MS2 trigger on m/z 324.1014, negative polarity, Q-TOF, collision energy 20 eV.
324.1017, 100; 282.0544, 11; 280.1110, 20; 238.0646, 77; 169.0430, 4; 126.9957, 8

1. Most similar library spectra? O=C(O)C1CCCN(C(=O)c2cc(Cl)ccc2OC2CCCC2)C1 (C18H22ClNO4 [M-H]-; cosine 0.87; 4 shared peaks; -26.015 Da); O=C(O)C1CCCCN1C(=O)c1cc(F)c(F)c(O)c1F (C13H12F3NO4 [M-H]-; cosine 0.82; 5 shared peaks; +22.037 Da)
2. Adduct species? [M-H]-
3. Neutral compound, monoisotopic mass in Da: 325.1081
4. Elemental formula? C16H20ClNO4
5. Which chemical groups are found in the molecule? carboxylic acid; amide; benzene ring; piperidine; aryl chloride
6. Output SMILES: CC(C)Oc1ccc(Cl)cc1C(=O)N1CCCC(C(=O)O)C1
